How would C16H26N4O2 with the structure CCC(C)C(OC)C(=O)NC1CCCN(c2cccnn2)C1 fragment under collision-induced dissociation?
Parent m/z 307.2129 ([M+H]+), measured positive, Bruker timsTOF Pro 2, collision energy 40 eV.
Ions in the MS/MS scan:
162.103   100 [C9H12N3+], 108.056   26 [C5H6N3+], 179.129   26 [C9H15N4+], 134.072   25 [C7H8N3+], 205.109   11 [C10H13N4O+], 101.097   9 [C6H13O+], 120.056   6 [C6H6N3+], 180.127   4 [C10H16N2O+], 69.071   3 [C5H9+], 189.114   3 [C10H13N4+], 96.056   3 [C4H6N3+], 193.145   2 [C10H17N4+]
